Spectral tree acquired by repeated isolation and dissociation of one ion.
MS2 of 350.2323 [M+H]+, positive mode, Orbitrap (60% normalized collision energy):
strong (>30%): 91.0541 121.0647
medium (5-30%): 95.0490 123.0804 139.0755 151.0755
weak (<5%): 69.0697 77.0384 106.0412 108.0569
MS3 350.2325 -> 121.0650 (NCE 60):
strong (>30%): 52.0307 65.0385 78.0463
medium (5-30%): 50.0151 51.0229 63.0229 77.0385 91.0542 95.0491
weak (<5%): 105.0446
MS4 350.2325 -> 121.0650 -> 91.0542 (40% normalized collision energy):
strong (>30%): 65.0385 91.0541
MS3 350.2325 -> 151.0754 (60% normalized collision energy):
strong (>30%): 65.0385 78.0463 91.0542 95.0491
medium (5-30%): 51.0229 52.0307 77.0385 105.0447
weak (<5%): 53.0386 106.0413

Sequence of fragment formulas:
C20H32NO4+ -(C12H23NO3)-> C8H9O+ -(CH2O)-> C7H7+
C20H32NO4+ -(C11H21NO2)-> C9H11O2+
FORMULA: C20H31NO4
SMILES: C1CCCCC(CC(=O)N(CCO)Cc2cc(OC)ccc2OC)C1
